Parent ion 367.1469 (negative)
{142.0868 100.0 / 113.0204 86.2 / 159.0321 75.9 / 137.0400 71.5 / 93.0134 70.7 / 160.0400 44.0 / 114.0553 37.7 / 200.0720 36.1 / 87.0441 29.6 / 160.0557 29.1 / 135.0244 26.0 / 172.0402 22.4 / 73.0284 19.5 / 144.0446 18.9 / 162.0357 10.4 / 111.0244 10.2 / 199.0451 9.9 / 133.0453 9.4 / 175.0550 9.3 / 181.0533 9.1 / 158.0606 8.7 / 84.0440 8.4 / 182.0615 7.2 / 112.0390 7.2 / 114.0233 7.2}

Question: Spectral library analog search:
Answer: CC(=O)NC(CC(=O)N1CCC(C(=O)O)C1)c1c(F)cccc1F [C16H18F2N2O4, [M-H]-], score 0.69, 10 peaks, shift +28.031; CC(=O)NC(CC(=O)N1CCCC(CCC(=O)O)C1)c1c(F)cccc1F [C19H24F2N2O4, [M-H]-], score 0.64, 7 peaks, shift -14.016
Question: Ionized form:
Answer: [M-H]-
Question: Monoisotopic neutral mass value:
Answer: 368.1548
Question: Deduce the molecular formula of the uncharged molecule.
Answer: C18H22F2N2O4
Question: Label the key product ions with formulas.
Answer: 160.0557 C10H7FN-, 144.0446 C9H6NO-, 142.0868 C7H12NO2-, 114.0553 C5H8NO2-, 113.0204 C6H3F2-, 93.0134 C6H2F-, 87.0441 C4H7O2-, 73.0284 C3H5O2-
Question: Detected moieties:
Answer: carboxylic acid; amide; benzene ring; aryl fluoride
Question: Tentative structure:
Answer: CC(=O)NC(CC(=O)N(CC(C)C(=O)O)C1CC1)c1c(F)cccc1F
Question: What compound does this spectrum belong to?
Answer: 3-[N-cyclopropyl-3-(2,6-difluorophenyl)-3-acetamidopropanamido]-2-methylpropanoic acid
Question: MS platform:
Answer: Bruker timsTOF Pro 2
Question: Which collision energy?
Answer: 60 eV
Question: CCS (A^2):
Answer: 184.2
